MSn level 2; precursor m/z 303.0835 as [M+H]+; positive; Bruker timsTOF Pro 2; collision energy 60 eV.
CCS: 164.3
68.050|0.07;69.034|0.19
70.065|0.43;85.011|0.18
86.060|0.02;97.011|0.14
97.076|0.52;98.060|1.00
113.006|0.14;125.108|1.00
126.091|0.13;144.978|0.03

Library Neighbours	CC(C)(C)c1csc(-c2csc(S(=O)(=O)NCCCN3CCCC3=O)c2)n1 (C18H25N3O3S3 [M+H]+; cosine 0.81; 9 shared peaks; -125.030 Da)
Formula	C12H18N2O3S2
Fragments	126.091 C7H12NO+; 125.108 C7H13N2+; 98.060 C5H8NO+; 97.076 C5H9N2+; 97.011 C5H5S+; 85.011 C4H5S+; 70.065 C4H8N+; 69.034 C4H5O+
Diagnostic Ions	70.065 = pyrrolinium (proline/pyrrolidine immonium)
Groups	lactam; sulfonamide; thiophene
Smiles	Cc1ccc(S(=O)(=O)NCCCN2CCCC2=O)s1
